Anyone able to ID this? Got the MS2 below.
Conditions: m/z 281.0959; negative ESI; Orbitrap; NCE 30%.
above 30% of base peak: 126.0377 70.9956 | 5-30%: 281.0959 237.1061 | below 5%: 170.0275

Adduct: [M-H]-
Formula: C13H18N2O3S
Smiles: CCc1nc(C)c(C(=O)N2CCC(C)(C(=O)O)C2)s1
